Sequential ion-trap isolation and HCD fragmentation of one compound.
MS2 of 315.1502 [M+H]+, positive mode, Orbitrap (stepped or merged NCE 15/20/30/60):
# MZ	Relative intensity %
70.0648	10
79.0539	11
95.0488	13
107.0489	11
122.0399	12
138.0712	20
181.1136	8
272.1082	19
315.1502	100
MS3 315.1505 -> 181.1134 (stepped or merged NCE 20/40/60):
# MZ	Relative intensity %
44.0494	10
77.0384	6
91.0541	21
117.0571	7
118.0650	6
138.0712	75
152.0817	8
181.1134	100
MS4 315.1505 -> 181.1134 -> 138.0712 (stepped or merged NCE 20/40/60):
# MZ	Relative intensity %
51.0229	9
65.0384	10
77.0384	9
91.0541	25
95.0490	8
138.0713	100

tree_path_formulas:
C18H20FN2O2+ -(C8H6O2)-> C10H14FN2+ -(C2H5N)-> C8H9FN+
formula	C18H19FN2O2
smiles	Fc1ccccc1N1CCN(C(=O)COc2ccccc2)CC1
